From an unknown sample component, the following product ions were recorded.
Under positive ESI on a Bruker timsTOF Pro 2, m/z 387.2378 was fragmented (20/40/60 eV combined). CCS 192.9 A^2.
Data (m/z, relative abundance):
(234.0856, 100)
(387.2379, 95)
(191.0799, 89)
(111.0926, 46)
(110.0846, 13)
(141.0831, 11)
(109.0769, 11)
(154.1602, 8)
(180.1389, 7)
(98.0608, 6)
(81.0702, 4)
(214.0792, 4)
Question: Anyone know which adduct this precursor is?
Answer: [M+H]+
Question: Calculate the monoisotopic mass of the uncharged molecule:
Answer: 386.2293
Question: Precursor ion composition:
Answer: C19H30F3N4O+
Question: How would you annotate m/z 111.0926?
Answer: C6H11N2+
Question: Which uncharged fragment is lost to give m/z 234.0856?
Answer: C10H19N
Question: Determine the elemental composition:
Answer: C19H29F3N4O
Question: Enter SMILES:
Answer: Cc1nn(C)c(C)c1C(NC(=O)N1CCCC1CC1CCCC1)C(F)(F)F
Question: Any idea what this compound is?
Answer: 2-(cyclopentylmethyl)-N-[2,2,2-trifluoro-1-(1,3,5-trimethyl-1H-pyrazol-4-yl)ethyl]pyrrolidine-1-carboxamide
